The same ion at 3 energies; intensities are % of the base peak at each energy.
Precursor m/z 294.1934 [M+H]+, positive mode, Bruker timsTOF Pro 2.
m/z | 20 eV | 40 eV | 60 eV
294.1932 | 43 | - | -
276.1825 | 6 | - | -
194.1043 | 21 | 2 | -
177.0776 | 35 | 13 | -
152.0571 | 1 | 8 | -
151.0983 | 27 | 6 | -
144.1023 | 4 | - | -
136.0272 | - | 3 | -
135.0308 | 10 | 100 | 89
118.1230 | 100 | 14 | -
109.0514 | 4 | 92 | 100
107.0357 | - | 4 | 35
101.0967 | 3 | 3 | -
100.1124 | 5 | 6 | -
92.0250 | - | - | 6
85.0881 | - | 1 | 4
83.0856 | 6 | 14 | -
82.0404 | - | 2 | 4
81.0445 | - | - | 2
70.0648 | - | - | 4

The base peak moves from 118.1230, C6H16NO+, at the lowest energy to 109.0514, C4H5N4+, at the highest.
1. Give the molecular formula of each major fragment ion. 194.1043 C8H12N5O+; 177.0776 C8H9N4O+; 151.0983 C7H11N4+; 135.0308 C5H3N4O+; 118.1230 C6H16NO+; 109.0514 C4H5N4+; 107.0357 C4H3N4+; 83.0856 C6H11+
2. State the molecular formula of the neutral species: C14H23N5O2
3. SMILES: CC(C)n1cc(C#N)c(NC(=O)NC(CO)C(C)(C)C)n1
